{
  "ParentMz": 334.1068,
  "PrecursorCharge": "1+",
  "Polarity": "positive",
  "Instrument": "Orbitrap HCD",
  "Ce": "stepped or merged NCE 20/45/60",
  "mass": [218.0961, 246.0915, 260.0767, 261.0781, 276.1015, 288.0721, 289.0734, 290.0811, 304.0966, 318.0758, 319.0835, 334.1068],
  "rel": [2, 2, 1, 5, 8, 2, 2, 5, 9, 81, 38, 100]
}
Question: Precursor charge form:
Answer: [M+H]+
Question: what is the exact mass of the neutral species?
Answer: 333.1001
Question: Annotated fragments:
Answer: 319.0835 C19H13NO4+; 318.0758 C19H12NO4+; 304.0966 C19H14NO3+; 290.0811 C18H12NO3+; 276.1015 C18H14NO2+; 261.0781 C17H11NO2+
Question: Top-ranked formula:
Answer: C20H15NO4
Question: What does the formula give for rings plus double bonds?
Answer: 14
Question: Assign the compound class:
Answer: Benzophenanthridine alkaloids
Question: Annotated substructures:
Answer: aniline nitrogen; benzene ring
Question: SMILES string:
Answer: O1COc2ccc3c(c21)CN(C)c1c-3ccc2cc3c(cc12)OCO3
Question: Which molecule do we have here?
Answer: Dihydrosanguinarine
